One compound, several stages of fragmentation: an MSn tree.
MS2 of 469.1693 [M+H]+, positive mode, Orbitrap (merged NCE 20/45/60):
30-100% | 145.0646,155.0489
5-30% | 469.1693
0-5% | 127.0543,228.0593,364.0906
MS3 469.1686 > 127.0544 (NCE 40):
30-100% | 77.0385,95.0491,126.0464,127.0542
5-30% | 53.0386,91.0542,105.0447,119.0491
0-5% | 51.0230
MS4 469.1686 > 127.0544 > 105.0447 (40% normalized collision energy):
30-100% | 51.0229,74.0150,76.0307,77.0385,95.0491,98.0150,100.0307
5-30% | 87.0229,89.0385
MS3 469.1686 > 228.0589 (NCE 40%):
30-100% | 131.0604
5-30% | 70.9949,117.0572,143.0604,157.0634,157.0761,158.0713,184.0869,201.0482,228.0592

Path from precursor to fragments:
C27H25N4O2S+ -(C17H18N4O2S)-> C10H7+
C27H25N4O2S+ -(C15H15NO2)-> C12H10N3S+
FORMULA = C27H24N4O2S
CLASS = Benzenoids > Naphthalenes > Naphthalenecarboxylic acids and derivatives
SMILES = O=C(Nc1ccccc1-c1cn2c(CN3CCC(O)C3)csc2n1)c1ccc2ccccc2c1
